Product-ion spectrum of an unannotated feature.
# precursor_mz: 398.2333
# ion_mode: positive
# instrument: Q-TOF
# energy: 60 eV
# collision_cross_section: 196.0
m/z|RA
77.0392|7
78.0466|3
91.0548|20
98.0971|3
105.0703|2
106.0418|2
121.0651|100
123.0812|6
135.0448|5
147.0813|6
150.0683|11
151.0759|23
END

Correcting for [M+H]+, the parent compound comes out at 398.2333 - 1.0073 = 397.2260 Da.
The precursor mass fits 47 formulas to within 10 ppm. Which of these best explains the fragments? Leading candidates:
C17H31N7O2S +0.1 ppm, 100%
C21H32FNO5 -1.1 ppm, 100%
C24H31NO4 +1.8 ppm, 100%
C19H32ClN5O2 +4.0 ppm, 100%
C18H32N5O3P +4.4 ppm, 100%
Coverage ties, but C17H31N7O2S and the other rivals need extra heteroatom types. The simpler C24H31NO4 is right (+1.8 ppm; RDBE 10).
My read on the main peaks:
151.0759 C9H11O2+, loss of C15H21NO2
150.0683 C9H10O2+, loss of C15H22NO2
121.0651 C8H9O+, loss of C16H23NO3
91.0548 C7H7+, loss of C17H25NO4; benzyl/tropylium
77.0392 C6H5+, loss of C18H27NO4; phenyl
Interpreted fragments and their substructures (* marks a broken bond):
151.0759 *Cc1cc(OC)ccc1OC
150.0683 *Cc1cc(OC)ccc1OC
77.0392 *c1ccc(*)cc1
With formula C24H31NO4, the structure that explains the spectrum is COc1ccc(C2CCCCCN2C(=O)CCc2cc(OC)ccc2OC)cc1.
